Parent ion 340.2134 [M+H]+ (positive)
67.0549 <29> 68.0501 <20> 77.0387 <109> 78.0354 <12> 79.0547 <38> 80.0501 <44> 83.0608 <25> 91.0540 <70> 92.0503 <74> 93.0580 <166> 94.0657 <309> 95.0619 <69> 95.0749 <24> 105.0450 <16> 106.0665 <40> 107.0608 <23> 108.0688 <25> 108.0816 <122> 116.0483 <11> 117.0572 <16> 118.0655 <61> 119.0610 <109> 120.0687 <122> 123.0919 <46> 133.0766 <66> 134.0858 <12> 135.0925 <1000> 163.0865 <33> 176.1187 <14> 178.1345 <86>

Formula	C19H25N5O
Precursor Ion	C19H26N5O+
Smiles	c1nn(C)c2c1CCC(C(=O)N1CCN(c3cnccc3C)CC1)C2
Instrument	Bruker timsTOF Pro 2
Collision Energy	60 eV
Ccs	182.8
